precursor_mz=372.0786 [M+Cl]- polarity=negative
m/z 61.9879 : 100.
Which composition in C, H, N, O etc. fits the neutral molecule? C15H19N3O4S
In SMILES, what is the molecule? CS(=O)(=O)C1CCCN(C(=O)c2ccc3[nH]c(=O)[nH]c3c2)CC1
MS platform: Orbitrap ID-X
Energy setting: stepped or merged NCE 20/30/60
